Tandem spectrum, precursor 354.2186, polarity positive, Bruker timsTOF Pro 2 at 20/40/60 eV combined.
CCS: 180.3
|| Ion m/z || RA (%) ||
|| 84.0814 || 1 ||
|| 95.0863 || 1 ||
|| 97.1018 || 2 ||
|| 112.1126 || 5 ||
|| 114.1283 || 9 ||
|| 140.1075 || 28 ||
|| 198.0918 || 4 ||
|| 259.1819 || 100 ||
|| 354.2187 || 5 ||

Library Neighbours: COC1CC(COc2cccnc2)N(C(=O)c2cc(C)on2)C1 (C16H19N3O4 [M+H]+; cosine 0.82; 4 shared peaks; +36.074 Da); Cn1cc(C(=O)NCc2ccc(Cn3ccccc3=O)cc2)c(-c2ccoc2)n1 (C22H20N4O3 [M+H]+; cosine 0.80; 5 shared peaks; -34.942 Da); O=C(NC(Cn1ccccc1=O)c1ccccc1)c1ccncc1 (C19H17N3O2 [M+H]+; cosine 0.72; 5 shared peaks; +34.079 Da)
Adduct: [M+H]+
Neutral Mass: 353.2103
Formula: C21H27N3O2
Rdbe: 10
Groups: urea, benzene ring, pyridine, long alkyl chain
Smiles: O=C(NCc1ccc(Cn2ccccc2=O)cc1)N1CCCCCCC1
